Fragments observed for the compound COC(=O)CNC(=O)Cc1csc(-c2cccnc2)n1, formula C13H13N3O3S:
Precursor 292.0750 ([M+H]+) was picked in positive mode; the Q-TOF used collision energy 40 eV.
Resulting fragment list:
strong (>30%): 175.0334 203.0285
medium (5-30%): 70.9959 105.0458
weak (<5%): 131.0612
Collision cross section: 167.0
